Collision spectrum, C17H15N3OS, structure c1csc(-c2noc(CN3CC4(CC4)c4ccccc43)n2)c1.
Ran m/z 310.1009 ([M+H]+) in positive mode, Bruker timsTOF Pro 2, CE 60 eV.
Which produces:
115.055	147	C9H7+
117.058	297	C8H7N+
130.066	322	C9H8N+
142.065	85	C10H8N+
143.074	999	C10H9N+
156.081	101	C11H10N+
157.088	63	C11H11N+
158.097	140	C11H12N+
Ion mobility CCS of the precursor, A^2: 237.7
